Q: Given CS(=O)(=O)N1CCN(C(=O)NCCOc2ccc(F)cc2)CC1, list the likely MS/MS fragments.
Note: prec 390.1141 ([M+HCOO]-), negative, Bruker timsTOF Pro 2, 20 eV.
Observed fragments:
HIGH (over 30%): m/z 344.1084,163.0549,111.0253
CCS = 188.2
